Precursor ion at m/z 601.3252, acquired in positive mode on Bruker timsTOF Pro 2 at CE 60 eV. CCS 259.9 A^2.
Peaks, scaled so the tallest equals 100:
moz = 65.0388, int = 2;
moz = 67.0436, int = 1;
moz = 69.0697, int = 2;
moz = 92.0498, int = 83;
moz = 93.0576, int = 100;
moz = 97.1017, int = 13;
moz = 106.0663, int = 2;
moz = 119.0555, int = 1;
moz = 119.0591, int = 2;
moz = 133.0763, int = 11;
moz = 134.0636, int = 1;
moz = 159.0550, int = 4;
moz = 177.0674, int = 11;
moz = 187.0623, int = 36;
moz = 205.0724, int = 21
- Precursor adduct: [2M+H]+
- Predicted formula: C16H20N4O2
- Give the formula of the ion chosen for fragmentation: C32H41N8O4+
- Annotate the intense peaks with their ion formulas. 205.0724 C9H9N4O2+; 187.0623 C9H7N4O+; 97.1017 C7H13+; 93.0576 C6H7N+; 92.0498 C6H6N+
- Hydrogen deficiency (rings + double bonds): 9
- Structure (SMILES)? O=C(OCC1CCCCC1)c1cn(Cc2cccnc2)nn1
